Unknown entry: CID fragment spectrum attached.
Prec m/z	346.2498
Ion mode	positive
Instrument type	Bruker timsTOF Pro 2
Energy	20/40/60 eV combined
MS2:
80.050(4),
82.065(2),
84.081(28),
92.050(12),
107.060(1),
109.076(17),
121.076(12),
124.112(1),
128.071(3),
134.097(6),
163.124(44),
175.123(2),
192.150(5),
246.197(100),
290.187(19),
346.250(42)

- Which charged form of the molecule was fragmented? [M+H]+
- Assign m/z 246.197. C15H24N3+
- Which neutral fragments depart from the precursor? C4H8 (butene) to 290.187; C5H8O2 (C5H8O2 (Boc group as isobutene + CO2)) to 246.197
- Motif-indicating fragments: 84.081 = tetrahydropyridinium (piperidine type)
- Write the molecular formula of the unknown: C20H31N3O2
- Equivalents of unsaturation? 7
- Which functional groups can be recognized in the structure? tertiary amine, carbamate, pyridine, piperidine
- Proposed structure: CC(C)(C)OC(=O)N1CCC(N(Cc2ccccn2)CC2CC2)CC1
